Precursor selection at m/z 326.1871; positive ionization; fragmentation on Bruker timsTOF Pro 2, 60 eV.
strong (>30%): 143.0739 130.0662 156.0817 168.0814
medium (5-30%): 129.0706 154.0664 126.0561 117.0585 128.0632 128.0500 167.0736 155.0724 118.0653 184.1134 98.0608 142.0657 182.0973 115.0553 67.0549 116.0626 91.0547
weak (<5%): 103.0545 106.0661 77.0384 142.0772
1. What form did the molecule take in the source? [M+H]+
2. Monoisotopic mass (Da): 325.1790
3. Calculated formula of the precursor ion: C19H24N3O2+
4. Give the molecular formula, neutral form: C19H23N3O2
5. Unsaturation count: 10
6. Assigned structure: C1(=O)CCC(=O)N1CCN1CCCCC1c1cc2ccccc2[nH]1
